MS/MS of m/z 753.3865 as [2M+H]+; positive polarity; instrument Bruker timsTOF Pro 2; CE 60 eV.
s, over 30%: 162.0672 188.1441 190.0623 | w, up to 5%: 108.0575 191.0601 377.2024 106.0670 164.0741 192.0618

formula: C22H24N4O2
precursor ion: C44H49N8O4+
fragments: 190.0623 C9H8N3O2+; 188.1441 C13H18N+; 162.0672 C8H8N3O+; 108.0575 C5H6N3+
smiles: Cc1[nH]c2ccnn2c(=O)c1CC(=O)N1c2ccccc2C2(C)CCCCC12
